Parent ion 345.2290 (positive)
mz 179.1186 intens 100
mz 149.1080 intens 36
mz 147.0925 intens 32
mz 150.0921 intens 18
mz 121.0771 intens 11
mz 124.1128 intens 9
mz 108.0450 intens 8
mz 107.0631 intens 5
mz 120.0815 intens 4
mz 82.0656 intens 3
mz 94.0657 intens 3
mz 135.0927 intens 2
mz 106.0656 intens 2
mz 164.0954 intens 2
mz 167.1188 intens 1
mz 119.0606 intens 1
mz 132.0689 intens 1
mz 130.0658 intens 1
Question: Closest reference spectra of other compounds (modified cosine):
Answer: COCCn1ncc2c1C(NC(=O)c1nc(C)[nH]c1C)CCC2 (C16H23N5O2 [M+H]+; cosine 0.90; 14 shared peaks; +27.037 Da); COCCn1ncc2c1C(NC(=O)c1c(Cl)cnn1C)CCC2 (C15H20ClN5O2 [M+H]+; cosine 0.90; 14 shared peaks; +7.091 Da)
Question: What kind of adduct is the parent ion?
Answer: [M+H]+
Question: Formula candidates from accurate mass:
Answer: C19H28N4O2 (+1.4 ppm), C19H36OS2 (+2.8 ppm), C17H33N2O3P (-3.4 ppm), C19H33FO2S (+9.3 ppm); 24 CHNOPSFCl formulas within 10 ppm
Question: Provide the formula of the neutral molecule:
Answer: C19H28N4O2
Question: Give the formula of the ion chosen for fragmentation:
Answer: C19H29N4O2+
Question: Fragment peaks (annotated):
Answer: 179.1186 C10H15N2O+; 149.1080 C9H13N2+; 147.0925 C9H11N2+
Question: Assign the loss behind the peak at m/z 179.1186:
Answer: C9H14N2O
Question: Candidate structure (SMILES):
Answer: COCCn1ncc2c1C(NC(=O)c1ccn(C(C)C)c1C)CCC2
Question: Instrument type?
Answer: Bruker timsTOF Pro 2
Question: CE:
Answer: 40 eV
Question: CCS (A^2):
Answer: 189.9
